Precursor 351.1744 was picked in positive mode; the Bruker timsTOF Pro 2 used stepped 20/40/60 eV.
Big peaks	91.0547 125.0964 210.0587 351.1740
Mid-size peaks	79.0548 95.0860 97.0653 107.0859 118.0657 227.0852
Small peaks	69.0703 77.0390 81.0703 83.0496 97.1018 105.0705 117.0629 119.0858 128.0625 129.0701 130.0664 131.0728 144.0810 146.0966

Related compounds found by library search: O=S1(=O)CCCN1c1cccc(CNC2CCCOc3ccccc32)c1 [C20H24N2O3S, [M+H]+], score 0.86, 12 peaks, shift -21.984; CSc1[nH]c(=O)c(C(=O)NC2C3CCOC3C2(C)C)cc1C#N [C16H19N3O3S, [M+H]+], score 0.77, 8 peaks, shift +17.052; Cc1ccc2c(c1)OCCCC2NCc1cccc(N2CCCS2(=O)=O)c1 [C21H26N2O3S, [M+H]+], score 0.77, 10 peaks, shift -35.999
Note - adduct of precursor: [M+H]+
Give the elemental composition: C18H26N2O3S
Does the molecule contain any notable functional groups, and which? secondary amine; aniline nitrogen; sulfonamide; benzene ring
Translate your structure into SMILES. CC1(C)C(NCc2cccc(N3CCCS3(=O)=O)c2)C2CCOC21
